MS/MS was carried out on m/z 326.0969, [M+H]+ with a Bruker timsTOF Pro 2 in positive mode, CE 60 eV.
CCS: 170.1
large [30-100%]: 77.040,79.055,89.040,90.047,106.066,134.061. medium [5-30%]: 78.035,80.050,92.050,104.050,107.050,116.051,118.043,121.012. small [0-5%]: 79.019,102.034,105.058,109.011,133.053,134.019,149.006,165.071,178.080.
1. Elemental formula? C17H15N3O2S
2. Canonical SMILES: NC(=O)c1cccc(CSc2nnc(Cc3ccccc3)o2)c1
